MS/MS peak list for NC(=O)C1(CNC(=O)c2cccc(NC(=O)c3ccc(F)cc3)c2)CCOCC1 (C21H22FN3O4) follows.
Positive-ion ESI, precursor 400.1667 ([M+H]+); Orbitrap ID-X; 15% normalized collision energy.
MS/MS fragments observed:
mzs: [383.1404,355.1453,242.0617,400.1675,97.0645]
intensities: [100,14,10,4,3]
assignment: ["C21H20FN2O4+","C20H20FN2O3+","C14H9FNO2+","C21H23FN3O4+","C6H9O+"]
